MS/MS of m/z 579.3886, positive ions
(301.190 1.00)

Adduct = [2M+Na]+
Formula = C16H26N2O2
Instrument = Bruker timsTOF Pro 2
Collision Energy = 60 eV
Ccs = 246.4
